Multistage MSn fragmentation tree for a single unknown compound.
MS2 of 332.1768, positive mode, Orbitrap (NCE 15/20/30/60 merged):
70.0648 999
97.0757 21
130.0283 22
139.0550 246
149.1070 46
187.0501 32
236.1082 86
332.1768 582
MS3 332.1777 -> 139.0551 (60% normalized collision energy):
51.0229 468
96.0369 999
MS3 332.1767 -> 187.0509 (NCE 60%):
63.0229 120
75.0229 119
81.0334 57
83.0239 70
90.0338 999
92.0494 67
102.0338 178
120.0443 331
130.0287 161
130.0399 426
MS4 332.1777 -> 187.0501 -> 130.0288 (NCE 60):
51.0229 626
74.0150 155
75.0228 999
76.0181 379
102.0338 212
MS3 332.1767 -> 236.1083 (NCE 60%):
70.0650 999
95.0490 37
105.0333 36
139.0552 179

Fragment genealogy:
C18H23FN3O2+ -(C10H15N3O)-> C8H8FO+
C18H23FN3O2+ -(C5H8N2)-> C13H15FNO2+
Fragmented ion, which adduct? [M+H]+
Give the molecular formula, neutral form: C18H22FN3O2
Translate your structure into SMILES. COc1ccc(CC(=O)N2CCCC2c2c(C)n[nH]c2C)cc1F
